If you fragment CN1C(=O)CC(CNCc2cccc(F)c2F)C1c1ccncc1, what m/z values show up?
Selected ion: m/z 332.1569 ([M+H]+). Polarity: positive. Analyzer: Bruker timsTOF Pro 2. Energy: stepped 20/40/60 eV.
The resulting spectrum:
[
pic 80.0497 / 226
pic 103.0545 / 57
pic 105.0451 / 178
pic 117.0578 / 86
pic 118.0651 / 102
pic 120.0743 / 149
pic 122.0847 / 59
pic 127.0359 / 828
pic 130.0656 / 602
pic 132.0810 / 110
pic 146.0603 / 84
pic 146.0836 / 52
pic 147.0919 / 83
pic 156.0628 / 113
pic 158.0601 / 143
pic 161.1074 / 221
pic 177.1026 / 147
pic 189.1028 / 999
pic 301.1154 / 58
pic 332.1572 / 836
]
CCS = 175.3
